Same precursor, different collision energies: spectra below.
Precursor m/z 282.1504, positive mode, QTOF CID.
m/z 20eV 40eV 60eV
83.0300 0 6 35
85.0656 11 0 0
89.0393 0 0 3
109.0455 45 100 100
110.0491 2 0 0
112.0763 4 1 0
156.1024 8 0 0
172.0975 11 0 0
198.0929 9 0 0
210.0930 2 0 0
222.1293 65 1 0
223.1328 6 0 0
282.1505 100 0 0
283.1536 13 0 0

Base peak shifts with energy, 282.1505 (C15H21FNO3+) first, then 109.0455 (C7H6F+) at the top of the ramp.
Adduct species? [M+H]+
What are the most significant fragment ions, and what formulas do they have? 222.1293 C13H17FNO+, 172.0975 C8H14NO3+, 109.0455 C7H6F+, 85.0656 C5H9O+
So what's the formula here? C15H20FNO3
Inferred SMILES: COC(=O)CN(Cc1cccc(F)c1)CC1CCCO1
